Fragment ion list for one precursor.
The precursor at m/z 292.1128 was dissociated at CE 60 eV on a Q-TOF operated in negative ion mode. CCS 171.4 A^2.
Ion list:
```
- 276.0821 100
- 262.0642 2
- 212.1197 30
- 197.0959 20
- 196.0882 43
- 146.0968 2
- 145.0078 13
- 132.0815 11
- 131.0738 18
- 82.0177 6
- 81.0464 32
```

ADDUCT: [M-H]-
NEUTRAL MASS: 293.1198
PRECURSOR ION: C14H18N3O2S-
FRAGMENTS: 276.0821 C13H14N3O2S-; 145.0078 C4H5N2O2S-; 132.0815 C9H10N-; 131.0738 C9H9N-; 81.0464 C4H5N2-
FORMULA: C14H19N3O2S
RDBE: 7
GROUPS: aniline nitrogen, sulfonamide, benzene ring, pyrazole
NAME: N-(4-tert-butylphenyl)-1-methyl-1H-pyrazole-5-sulfonamide
SMILES: Cn1nccc1S(=O)(=O)Nc1ccc(C(C)(C)C)cc1
